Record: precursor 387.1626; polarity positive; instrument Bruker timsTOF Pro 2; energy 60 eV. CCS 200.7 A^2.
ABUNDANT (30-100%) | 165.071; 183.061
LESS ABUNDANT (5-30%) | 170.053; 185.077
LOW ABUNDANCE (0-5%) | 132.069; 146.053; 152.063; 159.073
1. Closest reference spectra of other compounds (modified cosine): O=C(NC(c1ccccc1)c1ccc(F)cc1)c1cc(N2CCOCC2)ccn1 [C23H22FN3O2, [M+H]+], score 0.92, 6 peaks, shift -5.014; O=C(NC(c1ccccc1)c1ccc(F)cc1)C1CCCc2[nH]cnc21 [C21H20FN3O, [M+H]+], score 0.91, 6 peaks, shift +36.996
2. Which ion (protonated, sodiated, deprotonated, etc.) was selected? [M+H]+
3. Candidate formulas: C23H19FN4O (+2.7 ppm), C17H21F3N4O3 (-3.2 ppm), C13H31N4O3PS2 (-5.7 ppm), C19H30O4S2 (-8.4 ppm); 108 CHNOPSFCl formulas within 10 ppm
4. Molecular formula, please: C23H19FN4O
5. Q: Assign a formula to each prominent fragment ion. 185.077 C13H10F+, 183.061 C13H8F+
6. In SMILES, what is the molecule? c1cc(F)ccc1C(NC(=O)c1ccc(-c2ncn(C)n2)cc1)c1ccccc1
